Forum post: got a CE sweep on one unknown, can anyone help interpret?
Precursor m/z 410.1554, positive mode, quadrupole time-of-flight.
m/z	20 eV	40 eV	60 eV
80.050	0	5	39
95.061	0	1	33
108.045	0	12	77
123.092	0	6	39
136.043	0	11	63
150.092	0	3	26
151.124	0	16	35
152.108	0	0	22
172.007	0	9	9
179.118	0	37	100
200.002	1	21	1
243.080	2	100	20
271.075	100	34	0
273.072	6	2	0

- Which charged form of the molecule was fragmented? [M+H]+
- Major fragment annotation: 271.075 C11H15N2O4S+, 243.080 C10H15N2O3S+, 200.002 C7H6NO4S+, 136.043 C4H10NO2S+, 80.050 C5H6N+
- What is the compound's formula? C19H24FN3O4S
- Canonical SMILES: CCN(CC)S(=O)(=O)c1ccc(=O)n(CC(=O)NCCc2ccc(F)cc2)c1
